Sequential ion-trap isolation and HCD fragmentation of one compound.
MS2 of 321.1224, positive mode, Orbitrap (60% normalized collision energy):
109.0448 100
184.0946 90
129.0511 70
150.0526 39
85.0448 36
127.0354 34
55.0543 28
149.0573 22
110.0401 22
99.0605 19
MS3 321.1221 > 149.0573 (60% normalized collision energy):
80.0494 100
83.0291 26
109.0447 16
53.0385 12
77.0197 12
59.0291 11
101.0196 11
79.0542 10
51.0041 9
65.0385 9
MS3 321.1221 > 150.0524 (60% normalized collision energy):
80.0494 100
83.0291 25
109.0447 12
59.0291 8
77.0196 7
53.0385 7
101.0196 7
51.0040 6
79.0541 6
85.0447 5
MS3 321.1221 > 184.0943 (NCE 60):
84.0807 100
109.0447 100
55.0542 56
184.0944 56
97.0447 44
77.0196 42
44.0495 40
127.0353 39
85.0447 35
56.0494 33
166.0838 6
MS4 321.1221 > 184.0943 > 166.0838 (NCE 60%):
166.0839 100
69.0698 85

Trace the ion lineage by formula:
C14H17F4N2O2+ -(C7H9FN2O2)-> C7H8F3+
C14H17F4N2O2+ -(C8H10FNO2)-> C6H7F3N+
C14H17F4N2O2+ -(C7H4FNO)-> C7H13F3NO+ -(H2O)-> C7H11F3N+
ADDUCT	[M+H]+
FORMULA	C14H16F4N2O2
SMILES	O=C(Nc1cccc(F)c1)N1CCC(C(O)C(F)(F)F)CC1
